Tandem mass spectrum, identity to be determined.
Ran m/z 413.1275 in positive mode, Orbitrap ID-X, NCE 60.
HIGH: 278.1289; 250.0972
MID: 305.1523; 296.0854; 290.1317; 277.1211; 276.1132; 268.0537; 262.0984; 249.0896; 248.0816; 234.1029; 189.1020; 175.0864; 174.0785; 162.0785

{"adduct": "[M+H]+", "formula": "C20H20N4O4S", "groups": "amide, aniline nitrogen, benzene ring, imidazole", "smiles": "c1cc(NC2=C(C(N)=O)S(=O)(=O)c3ccccc32)cc2c1n(CC)c(=O)n2CC", "name": "3-[(1,3-DIETHYL-2-OXO-2,3-DIHYDRO-1H-1,3-BENZIMIDAZOL-5-YL)AMINO]-1,1-DIOXO-1H-1-BENZOTHIOPHENE-2-CARBOXAMIDE"}
